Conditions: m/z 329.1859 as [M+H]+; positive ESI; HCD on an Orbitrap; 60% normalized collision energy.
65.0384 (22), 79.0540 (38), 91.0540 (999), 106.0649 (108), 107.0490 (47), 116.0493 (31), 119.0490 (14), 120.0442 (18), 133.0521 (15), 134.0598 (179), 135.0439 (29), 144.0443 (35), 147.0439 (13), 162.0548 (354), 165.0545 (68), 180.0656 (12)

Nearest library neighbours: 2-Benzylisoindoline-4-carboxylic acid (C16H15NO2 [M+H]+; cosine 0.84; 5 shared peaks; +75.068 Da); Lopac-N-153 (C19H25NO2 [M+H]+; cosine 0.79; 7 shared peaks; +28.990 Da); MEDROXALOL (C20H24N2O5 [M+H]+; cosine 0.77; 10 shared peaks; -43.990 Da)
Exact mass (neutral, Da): 328.1787
Candidate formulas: C19H24N2O3 (-0.2 ppm), C9H22F2N8O3 (+1.0 ppm), C11H26ClFN6O2 (-1.1 ppm), C14H24F4N2O2 (+3.8 ppm); 17 CHNOPSFCl formulas within 5 ppm
Candidate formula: C19H24N2O3
Precursor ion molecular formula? C19H25N2O3+
Interpreted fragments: 162.0548 C9H8NO2+; 134.0598 C8H8NO+; 91.0540 C7H7+
Anyone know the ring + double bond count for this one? 9
Annotation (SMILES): CC(CCc1ccccc1)NCC(O)c1ccc(O)c(C(N)=O)c1
Any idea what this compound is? labetalol
